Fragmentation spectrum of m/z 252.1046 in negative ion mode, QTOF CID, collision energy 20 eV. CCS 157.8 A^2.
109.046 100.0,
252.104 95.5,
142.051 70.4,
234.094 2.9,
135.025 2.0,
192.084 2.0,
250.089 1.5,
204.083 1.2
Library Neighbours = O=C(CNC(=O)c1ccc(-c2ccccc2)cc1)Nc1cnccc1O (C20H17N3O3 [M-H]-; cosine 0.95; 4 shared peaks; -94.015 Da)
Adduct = [M-H]-
Neutral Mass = 253.1114
Candidate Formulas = C13H16FNO3 (+1.8 ppm), C10H21Cl2N3 (+2.5 ppm), C13H19NO2S (-7.0 ppm); 16 CHNOPSFCl formulas within 10 ppm
Formula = C13H16FNO3
Fragments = 142.051 C6H8NO3-, 109.046 C7H6F-
Name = 2-(3-fluorophenyl)-N-[3-(hydroxymethyl)oxolan-3-yl]acetamide
Smiles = c1cc(F)cc(CC(=O)NC2(CO)CCOC2)c1
